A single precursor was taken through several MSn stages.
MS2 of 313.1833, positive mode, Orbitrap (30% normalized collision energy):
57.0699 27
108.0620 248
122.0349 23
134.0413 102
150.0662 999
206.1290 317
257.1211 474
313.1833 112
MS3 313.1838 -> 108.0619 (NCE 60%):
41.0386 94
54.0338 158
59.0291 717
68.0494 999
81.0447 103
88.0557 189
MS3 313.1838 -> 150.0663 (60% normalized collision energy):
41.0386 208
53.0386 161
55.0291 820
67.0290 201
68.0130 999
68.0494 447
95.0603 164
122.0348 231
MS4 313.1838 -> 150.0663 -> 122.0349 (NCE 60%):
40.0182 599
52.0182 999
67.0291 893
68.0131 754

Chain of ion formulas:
C15H23F2N4O+ -(C11H15N3O)-> C4H8F2N+
C15H23F2N4O+ -(C8H15F2N)-> C7H8N3O+ -(C2H4)-> C5H4N3O+
1. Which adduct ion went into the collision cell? [M+H]+
2. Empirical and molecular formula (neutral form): C15H22F2N4O
3. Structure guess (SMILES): CCC(C)n1ncc(NC(=O)N2CCC(F)(F)C2)c1C1CC1
4. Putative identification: N-[1-(butan-2-yl)-5-cyclopropyl-1H-pyrazol-4-yl]-3,3-difluoropyrrolidine-1-carboxamide
